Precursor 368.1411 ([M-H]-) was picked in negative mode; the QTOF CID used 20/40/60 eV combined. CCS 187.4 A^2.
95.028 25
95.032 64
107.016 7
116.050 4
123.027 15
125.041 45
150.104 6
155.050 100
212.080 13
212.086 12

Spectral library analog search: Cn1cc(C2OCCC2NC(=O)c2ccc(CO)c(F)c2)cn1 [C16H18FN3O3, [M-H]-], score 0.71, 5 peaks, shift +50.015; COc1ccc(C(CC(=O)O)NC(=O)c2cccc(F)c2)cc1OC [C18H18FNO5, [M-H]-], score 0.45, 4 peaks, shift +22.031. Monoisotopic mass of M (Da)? 369.1489. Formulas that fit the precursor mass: C20H20FN3O3 (-1.3 ppm), C20H23ClF3N (+3.4 ppm), C19H25ClFNO3 (-6.3 ppm), C14H27NO8S (+7.1 ppm), C18H17F2N7 (-8.1 ppm); 76 CHNOPSFCl formulas within 10 ppm. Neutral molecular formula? C20H20FN3O3. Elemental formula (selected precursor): C20H19FN3O3-. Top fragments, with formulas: 125.041 C7H6FO-; 116.050 C8H6N-; 95.032 C6H4F-. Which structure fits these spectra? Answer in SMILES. COc1ccc(F)c(C(=O)NC(C)c2ccccc2-n2cccn2)c1OC. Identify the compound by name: 6-fluoro-2,3-dimethoxy-N-{1-[2-(1H-pyrazol-1-yl)phenyl]ethyl}benzamide.
